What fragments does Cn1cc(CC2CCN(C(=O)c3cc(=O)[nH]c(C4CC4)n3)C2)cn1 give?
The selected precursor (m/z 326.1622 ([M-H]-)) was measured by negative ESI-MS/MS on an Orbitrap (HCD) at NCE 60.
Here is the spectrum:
strong: [66.0344]
medium: [41.9981 / 65.9980 / 135.0559 / 230.0928 / 326.1619]
weak: [134.0480]
